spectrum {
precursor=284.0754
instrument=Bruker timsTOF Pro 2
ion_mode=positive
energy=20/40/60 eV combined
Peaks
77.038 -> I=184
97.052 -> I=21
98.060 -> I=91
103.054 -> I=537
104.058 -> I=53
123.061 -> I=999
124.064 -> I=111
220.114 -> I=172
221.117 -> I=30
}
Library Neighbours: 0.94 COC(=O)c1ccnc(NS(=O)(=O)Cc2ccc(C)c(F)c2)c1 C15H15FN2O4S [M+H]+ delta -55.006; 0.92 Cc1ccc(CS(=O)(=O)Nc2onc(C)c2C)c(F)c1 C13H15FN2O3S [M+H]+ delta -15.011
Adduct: [M+H]+
Formula: C13H14FNO3S
Precursor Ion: C13H15FNO3S+
Fragments: 123.061 C8H8F+; 103.054 C8H7+; 77.038 C6H5+
Diagnostic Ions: 77.038 = phenyl
Smiles: o1nc(C)cc1CS(=O)(=O)C(C)c1ccc(F)cc1
